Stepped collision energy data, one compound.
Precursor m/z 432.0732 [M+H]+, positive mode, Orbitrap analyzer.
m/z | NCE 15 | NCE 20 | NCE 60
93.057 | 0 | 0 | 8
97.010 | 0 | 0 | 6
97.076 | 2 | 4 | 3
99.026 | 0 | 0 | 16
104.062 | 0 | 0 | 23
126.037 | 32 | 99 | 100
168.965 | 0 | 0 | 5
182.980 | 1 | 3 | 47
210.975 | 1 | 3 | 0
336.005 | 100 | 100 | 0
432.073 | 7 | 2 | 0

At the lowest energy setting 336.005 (C15H15BrNOS+) is the base peak; at the highest, 126.037 (C6H8NS+) is.
- Anyone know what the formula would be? C20H22BrN3OS
- Tentative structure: Cc1cc(C)n(C(CNC(=O)CCc2ccccc2Br)c2cccs2)n1
